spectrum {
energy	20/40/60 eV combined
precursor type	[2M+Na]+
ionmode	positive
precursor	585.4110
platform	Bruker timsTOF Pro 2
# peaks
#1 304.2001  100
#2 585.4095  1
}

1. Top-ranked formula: C15H27N3O2
2. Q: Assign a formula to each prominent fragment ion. 304.2001 C15H27N3NaO2+
